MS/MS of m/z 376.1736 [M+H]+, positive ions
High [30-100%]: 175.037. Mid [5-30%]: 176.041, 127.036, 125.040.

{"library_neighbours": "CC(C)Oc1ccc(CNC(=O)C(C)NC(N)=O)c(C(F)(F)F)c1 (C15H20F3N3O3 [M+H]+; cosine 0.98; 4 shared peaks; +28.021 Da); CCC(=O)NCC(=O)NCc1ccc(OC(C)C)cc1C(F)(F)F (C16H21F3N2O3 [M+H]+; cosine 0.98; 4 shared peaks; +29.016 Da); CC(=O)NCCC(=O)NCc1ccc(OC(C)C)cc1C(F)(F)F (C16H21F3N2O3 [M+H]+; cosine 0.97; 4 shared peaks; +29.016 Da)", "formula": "C18H24F3NO4", "smiles": "COC1(C(=O)NCc2ccc(OC(C)C)cc2C(F)(F)F)CCOCC1", "name": "4-methoxy-N-{[4-(propan-2-yloxy)-2-(trifluoromethyl)phenyl]methyl}oxane-4-carboxamide", "instrument": "Bruker timsTOF Pro 2", "collision_energy": "60 eV", "ccs": "187.2"}
